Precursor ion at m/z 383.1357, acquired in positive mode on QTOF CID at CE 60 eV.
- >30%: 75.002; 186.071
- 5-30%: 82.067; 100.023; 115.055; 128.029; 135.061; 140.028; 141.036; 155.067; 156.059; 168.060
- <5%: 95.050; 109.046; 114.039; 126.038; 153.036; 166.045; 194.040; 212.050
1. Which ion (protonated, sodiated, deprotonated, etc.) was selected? [M+H]+
2. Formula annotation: C17H20F2N4O2S
3. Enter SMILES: CC(F)(F)c1cccc(CNC(=O)Nc2nnc(C3CCOCC3)s2)c1
